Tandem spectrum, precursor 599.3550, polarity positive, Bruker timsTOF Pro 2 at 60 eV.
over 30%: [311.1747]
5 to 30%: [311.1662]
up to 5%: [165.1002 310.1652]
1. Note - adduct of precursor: [2M+Na]+
2. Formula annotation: C17H24N2O2
3. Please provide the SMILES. C1CC(NC(=O)NC2CCCCC2)c2cccc(OC)c21
4. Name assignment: 1-cyclohexyl-3-(4-methoxy-2,3-dihydro-1H-inden-1-yl)urea
